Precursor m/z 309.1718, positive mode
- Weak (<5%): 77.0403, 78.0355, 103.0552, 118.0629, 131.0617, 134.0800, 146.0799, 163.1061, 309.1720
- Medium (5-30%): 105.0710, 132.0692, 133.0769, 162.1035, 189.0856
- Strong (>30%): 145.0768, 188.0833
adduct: [M+H]+
formula: C18H20N4O
precursor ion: C18H21N4O+
smiles: c1(C(C)NC(=O)NCCc2cn3ccccc3n2)ccccc1
name: 3-(2-{imidazo[1,2-a]pyridin-2-yl}ethyl)-1-(1-phenylethyl)urea
instrument: Bruker timsTOF Pro 2
collision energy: stepped 20/40/60 eV
ccs: 174.6
